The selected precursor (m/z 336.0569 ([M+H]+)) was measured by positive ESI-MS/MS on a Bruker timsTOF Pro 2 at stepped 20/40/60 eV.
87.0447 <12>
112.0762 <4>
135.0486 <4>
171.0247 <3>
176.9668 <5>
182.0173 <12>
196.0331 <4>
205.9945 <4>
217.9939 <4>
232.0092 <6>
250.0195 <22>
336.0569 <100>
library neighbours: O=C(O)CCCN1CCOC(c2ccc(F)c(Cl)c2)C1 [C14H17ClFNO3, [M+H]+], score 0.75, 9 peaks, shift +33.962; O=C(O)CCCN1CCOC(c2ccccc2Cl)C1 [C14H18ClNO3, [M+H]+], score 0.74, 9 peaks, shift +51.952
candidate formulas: C13H7F6N3O (+0.9 ppm), C14H16Cl2FNO3 (+1.5 ppm), C13H16ClFNO4P (+2.0 ppm), C16H12F2NO3P (-7.9 ppm); 96 CHNOPSFCl formulas within 10 ppm
formula: C14H16Cl2FNO3
fragments: 250.0195 C10H11Cl2FNO+; 232.0092 C10H9Cl2FN+; 182.0173 C9H6ClFN+; 176.9668 C7H4Cl2F+; 87.0447 C4H7O2+
smiles: O=C(O)CCCN1CCOC(c2cc(F)c(Cl)cc2Cl)C1
name: 4-[2-(2,4-dichloro-5-fluorophenyl)morpholin-4-yl]butanoic acid
